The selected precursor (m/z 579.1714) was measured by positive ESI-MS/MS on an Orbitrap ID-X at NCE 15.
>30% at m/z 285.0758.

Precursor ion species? [M+H]+. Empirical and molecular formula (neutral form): C27H30O14. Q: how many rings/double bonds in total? 13. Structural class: Phenylpropanoids and polyketides / Isoflavonoids. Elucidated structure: COc1cc2c(=O)c(-c3ccc(O)cc3)coc2cc1OC1OC(COC2OCC(O)C(O)C2O)C(O)C(O)C1O. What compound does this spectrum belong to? 6''-O-xylosyl-glycitin.
